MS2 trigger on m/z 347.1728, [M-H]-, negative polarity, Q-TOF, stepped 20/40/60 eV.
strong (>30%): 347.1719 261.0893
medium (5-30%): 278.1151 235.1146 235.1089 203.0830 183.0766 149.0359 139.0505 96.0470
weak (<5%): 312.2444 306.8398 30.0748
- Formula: C17H24N4O4
- What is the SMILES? Cc1noc(C)c1C(=O)NC(c1nc(C(C)C)no1)C1CCOCC1
